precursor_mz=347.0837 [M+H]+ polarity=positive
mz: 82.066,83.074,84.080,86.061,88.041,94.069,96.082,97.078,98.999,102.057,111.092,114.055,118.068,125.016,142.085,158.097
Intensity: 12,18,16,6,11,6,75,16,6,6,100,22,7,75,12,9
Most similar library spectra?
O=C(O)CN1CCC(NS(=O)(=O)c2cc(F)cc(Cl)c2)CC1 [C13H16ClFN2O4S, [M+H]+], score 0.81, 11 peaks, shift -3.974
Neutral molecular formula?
C14H19ClN2O4S
What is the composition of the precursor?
C14H20ClN2O4S+
Product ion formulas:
142.085 C7H12NO2+, 114.055 C5H8NO2+, 111.092 C6H11N2+, 97.078 C5H9N2+, 96.082 C6H10N+, 84.080 C5H10N+, 83.074 C5H9N+, 82.066 C5H8N+
Functional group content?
carboxylic acid, tertiary amine, sulfonamide, benzene ring, piperidine, aryl chloride
Structure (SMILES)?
Cc1cccc(Cl)c1S(=O)(=O)NC1CCN(CC(=O)O)CC1
MS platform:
Bruker timsTOF Pro 2
Collision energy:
60 eV
Collision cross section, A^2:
175.5
